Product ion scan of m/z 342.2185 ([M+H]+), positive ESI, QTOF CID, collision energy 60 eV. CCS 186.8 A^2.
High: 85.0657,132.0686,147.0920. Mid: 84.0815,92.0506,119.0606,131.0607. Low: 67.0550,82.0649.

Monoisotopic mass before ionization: 341.2103. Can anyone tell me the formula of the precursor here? C20H28N3O2+. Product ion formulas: 147.0920 C9H11N2+; 132.0686 C8H8N2+; 85.0657 C5H9O+. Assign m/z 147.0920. C9H11N2+. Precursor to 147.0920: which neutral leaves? C11H17NO2. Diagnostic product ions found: 84.0815 = tetrahydropyridinium (piperidine type). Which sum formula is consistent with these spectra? C20H27N3O2. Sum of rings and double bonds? 9. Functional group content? amide, benzene ring, piperidine, imidazole. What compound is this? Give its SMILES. CCc1nc2ccccc2n1C1CCN(C(=O)C2OCCC2C)CC1.
